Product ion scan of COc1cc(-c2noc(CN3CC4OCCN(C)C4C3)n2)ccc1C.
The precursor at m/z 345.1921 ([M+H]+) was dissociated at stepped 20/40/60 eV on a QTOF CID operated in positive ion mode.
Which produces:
# ProductMz|rel_int|ion
80.050|0.03|C5H6N+
82.066|0.03|C5H8N+
84.081|0.09|C5H10N+
94.065|0.06|C6H8N+
112.077|0.93|C6H10NO+
155.119|1.00|C8H15N2O+
345.193|0.46|C18H25N4O3+
Collision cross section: 190.6
